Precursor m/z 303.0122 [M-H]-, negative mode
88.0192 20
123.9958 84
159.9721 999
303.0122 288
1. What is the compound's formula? C12H14Cl2N2OS
2. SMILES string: S=C(NCC1CCCO1)Nc1ccc(Cl)c(Cl)c1
3. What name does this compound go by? N-(3,4-dichlorophenyl)-N'-(tetrahydro-2-furanylmethyl)thiourea
4. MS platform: Orbitrap ID-X, MSn scans merged into one pseudo-MS2
5. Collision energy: NCE 20/30/40/60 merged
